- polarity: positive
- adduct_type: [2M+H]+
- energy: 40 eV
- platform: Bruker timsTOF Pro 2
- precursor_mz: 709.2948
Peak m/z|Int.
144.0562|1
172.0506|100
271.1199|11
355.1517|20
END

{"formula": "C17H18N6O3", "fragments": "355.1517 C17H19N6O3+, 271.1199 C14H15N4O2+, 172.0506 C9H6N3O+", "groups": "amide; benzene ring; morpholine", "name": "(2R,3S)-2-methyl-3-(3-methyl-1,2,4-oxadiazol-5-yl)-4-[3-(1H-1,2,4-triazol-5-yl)benzoyl]morpholine", "smiles": "Cc1noc(C2C(C)OCCN2C(=O)c2cccc(-c3ncn[nH]3)c2)n1"}
